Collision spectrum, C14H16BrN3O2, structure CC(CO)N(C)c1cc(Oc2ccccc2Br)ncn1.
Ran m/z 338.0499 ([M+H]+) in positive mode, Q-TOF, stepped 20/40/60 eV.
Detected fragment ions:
338.0506, 100
292.0092, 2
280.0087, 30
252.9978, 3
200.0826, 12
198.9872, 8
173.0715, 6
82.0298, 7
81.0457, 14
